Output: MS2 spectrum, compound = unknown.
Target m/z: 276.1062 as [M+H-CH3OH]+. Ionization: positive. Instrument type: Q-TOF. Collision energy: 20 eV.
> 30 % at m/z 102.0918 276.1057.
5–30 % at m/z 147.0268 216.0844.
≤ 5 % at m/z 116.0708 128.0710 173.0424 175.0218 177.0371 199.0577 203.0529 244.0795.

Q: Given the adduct [M+H-CH3OH]+, what is the neutral mass? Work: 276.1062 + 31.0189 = 307.1251 Da.
Taking C16H21NO3S from the 30 candidates at 10 ppm (+3.0 ppm error, RDBE 7).
Fragments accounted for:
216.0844 C13H14NS+, loss of C2H4O2
203.0529 C12H11OS+, loss of C3H7NO
177.0371 C10H9OS+, loss of C5H9NO
147.0268 C9H7S+, loss of C6H11NO2
102.0918 C5H12NO+, loss of C10H6OS
This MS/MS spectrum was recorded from CCN(CC(OC)OC)C(=O)Cc1csc2ccccc12, which has the formula C16H21NO3S.
